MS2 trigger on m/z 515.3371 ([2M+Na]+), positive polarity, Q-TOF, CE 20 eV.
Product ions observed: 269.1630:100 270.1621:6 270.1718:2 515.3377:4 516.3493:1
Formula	C15H22N2O
